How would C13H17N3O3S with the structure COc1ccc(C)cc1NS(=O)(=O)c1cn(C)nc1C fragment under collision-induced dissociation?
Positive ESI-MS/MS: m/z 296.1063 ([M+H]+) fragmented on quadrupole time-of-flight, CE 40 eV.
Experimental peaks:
strong (>30%): 96.0685 122.0603
medium (5-30%): 91.0548 93.0577 94.0653 95.0614 108.0811 137.0839
